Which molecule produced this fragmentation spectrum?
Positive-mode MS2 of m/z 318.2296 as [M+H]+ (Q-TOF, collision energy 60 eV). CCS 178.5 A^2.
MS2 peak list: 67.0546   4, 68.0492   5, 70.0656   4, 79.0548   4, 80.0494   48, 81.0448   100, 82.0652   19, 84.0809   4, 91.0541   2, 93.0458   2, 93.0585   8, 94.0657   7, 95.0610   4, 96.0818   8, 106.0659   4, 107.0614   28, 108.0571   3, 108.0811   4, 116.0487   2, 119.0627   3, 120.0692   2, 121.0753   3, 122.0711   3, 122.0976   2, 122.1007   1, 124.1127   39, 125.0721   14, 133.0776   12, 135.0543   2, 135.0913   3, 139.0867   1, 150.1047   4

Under [M+H]+, neutral M equals 318.2296 - 1.0073 = 317.2223 Da.
There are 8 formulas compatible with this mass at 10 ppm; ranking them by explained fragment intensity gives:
C17H27N5O +2.4 ppm, 98%
C14H28FN5O2 -1.2 ppm, 82%
C15H32N3O2P -2.8 ppm, 81%
C14H31N5OS -8.2 ppm, 79%
C16H31NO5 +6.6 ppm, 26%
Selected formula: C17H27N5O (error +2.4 ppm, RDBE 7).
Formulas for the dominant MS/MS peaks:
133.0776 C8H9N2+, loss of C9H19N3O
125.0721 C6H9N2O+, loss of C11H19N3
124.1127 C8H14N+, loss of C9H14N4O
107.0614 C6H7N2+, loss of C11H21N3O
82.0652 C5H8N+, loss of C12H20N4O
81.0448 C4H5N2+, loss of C13H23N3O
80.0494 C5H6N+, loss of C12H22N4O
Here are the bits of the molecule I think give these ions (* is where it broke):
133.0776 *CCCCC(*)c1cn[nH]c1
124.1127 *C1CCN(CC=C)CC1
107.0614 *CCC(*)c1cn[nH]c1
81.0448 *C(*)c1cn[nH]c1
The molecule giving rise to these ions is C=CCN1CCC(NC(=O)N2CCCCC2c2cn[nH]c2)CC1 (C17H27N5O).
